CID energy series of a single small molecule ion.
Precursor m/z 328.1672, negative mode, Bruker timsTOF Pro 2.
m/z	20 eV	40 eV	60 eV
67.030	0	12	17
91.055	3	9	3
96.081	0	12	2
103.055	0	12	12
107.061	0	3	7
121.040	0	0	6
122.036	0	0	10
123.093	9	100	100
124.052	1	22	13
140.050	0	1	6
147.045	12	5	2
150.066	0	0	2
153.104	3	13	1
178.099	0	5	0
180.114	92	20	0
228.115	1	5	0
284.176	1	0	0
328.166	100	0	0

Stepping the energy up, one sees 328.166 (C18H22N3O3-) lose its lead to 123.093 (C7H11N2-).
PRECURSOR_TYPE:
[M-H]-
Main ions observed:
180.114 C9H14N3O-; 153.104 C8H13N2O-; 147.045 C9H7O2-; 124.052 C5H6N3O-; 123.093 C7H11N2-; 103.055 C8H7-; 67.030 C3H3N2-
Deduce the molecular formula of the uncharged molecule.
C18H23N3O3
Identify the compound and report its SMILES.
CN(C(=O)c1cnn(C(C)(C)C)c1)C(Cc1ccccc1)C(=O)O
